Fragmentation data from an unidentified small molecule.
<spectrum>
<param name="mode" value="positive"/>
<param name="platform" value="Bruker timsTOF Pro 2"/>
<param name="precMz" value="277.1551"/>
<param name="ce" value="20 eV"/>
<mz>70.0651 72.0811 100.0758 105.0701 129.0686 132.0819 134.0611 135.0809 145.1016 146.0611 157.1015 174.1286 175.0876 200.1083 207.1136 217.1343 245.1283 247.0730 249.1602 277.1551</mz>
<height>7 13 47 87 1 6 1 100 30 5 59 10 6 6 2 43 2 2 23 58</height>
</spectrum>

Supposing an [M+H-NH3]+ ion, M works out to 277.1551 + 16.0193 = 293.1744 Da.
Candidates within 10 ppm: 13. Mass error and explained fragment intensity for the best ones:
C15H23N3O3 +1.5 ppm, 99%
C9H24N7O2P +5.0 ppm, 97%
C8H20FN9O2 +6.7 ppm, 99%
C13H20FN7 -7.0 ppm, 57%
C13H22F3N3O +9.8 ppm, 58%
Equal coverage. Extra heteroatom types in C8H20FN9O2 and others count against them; C15H23N3O3 stands (+1.5 ppm, RDBE 6).
My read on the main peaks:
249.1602 C14H21N2O2+, loss of carbon monoxide (CO)
217.1343 C13H17N2O+, loss of C2H4O2
135.0809 C9H11O+, loss of C6H10N2O2
105.0701 C8H9+, loss of C7H12N2O3
100.0758 C5H10NO+, loss of C10H11NO2
Pieces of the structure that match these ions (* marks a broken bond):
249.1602 *C(C)(C)CNC(=O)NCc1cccc(COC)c1
217.1343 *Cc1cccc(CNC(=O)NCC(*)(C)C)c1
135.0809 *Cc1cccc(COC)c1
105.0701 *Cc1cccc(C*)c1
What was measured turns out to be N(CC(C)(C)C(N)=O)C(=O)NCc1cccc(COC)c1, i.e. C15H23N3O3.
